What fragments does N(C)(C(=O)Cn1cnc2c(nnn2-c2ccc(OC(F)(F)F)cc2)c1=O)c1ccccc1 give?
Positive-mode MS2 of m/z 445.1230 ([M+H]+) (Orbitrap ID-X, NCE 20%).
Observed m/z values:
254.052:2 282.048:5 300.059:5 328.064:8 338.049:62 445.122:100
